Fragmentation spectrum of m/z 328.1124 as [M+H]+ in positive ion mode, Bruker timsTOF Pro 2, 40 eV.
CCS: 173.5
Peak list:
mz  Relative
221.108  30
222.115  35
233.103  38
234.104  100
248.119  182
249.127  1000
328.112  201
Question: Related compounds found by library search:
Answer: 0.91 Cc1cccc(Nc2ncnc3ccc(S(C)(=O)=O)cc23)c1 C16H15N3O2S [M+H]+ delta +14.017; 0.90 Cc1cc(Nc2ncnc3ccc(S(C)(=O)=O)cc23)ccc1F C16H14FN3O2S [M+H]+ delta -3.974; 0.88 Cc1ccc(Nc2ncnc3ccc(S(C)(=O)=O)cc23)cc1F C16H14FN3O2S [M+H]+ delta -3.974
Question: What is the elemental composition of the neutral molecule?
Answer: C17H17N3O2S
Question: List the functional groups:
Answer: sulfone; aniline nitrogen; benzene ring; pyrimidine
Question: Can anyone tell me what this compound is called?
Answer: N-(3,5-dimethylphenyl)-6-methanesulfonylquinazolin-4-amine
Question: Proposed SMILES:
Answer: Cc1cc(C)cc(Nc2ncnc3ccc(S(C)(=O)=O)cc23)c1
